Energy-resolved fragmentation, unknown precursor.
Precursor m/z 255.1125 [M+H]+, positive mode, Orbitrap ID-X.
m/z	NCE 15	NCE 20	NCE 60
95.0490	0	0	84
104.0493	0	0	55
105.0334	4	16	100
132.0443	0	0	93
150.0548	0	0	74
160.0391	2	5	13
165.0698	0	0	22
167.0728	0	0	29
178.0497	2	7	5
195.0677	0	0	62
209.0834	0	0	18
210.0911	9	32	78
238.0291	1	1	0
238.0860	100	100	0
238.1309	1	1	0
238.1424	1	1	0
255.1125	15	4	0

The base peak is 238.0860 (C15H12NO2+) when the collision energy is low and 105.0334 (C7H5O+) when it is high.
Note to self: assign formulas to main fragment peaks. 238.0860 C15H12NO2+, 210.0911 C14H12NO+, 209.0834 C14H11NO+, 195.0677 C13H9NO+, 167.0728 C12H9N+, 165.0698 C13H9+, 160.0391 C9H6NO2+, 132.0443 C8H6NO+
What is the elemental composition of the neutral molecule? C15H14N2O2
To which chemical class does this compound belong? Benzenoids > Benzene and substituted derivatives > Benzophenones
2D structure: NC(=O)Cc1cccc(C(=O)c2ccccc2)c1N
Compound: Nepafenac
